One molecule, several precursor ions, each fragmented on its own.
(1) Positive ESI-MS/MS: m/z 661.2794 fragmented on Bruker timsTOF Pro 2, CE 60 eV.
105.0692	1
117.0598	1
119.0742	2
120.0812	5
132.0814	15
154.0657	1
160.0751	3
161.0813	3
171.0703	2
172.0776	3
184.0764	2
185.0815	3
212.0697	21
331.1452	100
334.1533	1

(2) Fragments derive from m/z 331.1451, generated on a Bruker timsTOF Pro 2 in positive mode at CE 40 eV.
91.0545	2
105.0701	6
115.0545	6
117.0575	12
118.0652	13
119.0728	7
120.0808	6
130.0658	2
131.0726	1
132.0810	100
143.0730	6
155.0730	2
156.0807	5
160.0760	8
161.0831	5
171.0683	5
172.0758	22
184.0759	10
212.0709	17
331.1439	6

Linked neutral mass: 330.1361 from 661.2794 as [2M+H]+; 330.1378 from 331.1451 as [M+H]+
Q: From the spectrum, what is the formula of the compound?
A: C21H18N2O2
Q: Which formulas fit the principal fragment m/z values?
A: from the [2M+H]+ precursor, 331.1452 C21H19N2O2+, 212.0697 C13H10NO2+, 172.0776 C11H10NO+, 132.0814 C9H10N+, 120.0812 C8H10N+
Q: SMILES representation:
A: O=C(COc1ccc(-c2ccccc2)nc1)N1CCc2ccccc21
